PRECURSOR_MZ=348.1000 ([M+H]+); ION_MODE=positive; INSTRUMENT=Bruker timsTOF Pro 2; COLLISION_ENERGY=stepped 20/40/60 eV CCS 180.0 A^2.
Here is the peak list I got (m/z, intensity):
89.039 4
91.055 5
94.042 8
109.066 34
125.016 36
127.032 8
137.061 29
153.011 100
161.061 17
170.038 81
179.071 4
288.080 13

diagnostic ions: 125.016 = chlorobenzyl; 91.055 = benzyl/tropylium
formula: C18H18ClNO4
rdbe: 10
smiles: COc1cccc(C(CC(=O)O)NC(=O)c2cccc(C)c2Cl)c1
